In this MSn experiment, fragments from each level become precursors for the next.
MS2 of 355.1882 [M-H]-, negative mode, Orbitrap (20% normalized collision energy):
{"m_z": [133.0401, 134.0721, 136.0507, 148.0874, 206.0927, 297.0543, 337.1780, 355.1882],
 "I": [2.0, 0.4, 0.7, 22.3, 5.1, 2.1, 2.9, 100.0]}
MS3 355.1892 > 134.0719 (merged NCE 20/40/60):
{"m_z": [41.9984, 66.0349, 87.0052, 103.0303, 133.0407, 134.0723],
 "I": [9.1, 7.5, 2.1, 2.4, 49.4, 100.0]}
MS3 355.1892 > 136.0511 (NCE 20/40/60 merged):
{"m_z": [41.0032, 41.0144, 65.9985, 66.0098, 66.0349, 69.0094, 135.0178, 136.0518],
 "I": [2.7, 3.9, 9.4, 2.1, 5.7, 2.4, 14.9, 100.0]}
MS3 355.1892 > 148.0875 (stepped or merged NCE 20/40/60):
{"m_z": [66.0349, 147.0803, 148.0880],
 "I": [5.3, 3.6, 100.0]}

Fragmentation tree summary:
C18H23N6O2- -(C11H15N3O2)-> C7H8N3-
C18H23N6O2- -(C12H17N3O)-> C6H6N3O-
C18H23N6O2- -(C10H13N3O2)-> C8H10N3-
Molecular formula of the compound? C18H24N6O2
Name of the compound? N-{[(2R,5S)-5-(3-cyclopropyl-1H-1,2,4-triazol-5-yl)oxolan-2-yl]methyl}-2-(dimethylamino)pyridine-3-carboxamide
Structure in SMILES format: C(=O)(NCC1CCC(c2nc(C3CC3)n[nH]2)O1)c1cccnc1N(C)C
